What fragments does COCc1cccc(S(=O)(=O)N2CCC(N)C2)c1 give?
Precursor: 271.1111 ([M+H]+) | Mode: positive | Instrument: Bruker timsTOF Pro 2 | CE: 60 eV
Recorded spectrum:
78.0469 (7), 85.0768 (3), 89.0396 (100), 91.0551 (5)
